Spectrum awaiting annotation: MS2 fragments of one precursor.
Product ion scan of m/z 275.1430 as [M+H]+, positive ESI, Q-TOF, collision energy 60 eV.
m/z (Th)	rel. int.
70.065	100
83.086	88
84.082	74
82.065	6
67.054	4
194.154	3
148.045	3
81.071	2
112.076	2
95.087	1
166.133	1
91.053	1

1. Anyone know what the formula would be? C12H22N2O3S
2. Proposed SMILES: NS(=O)(=O)CC1CCCN1C(=O)C1CCCCC1
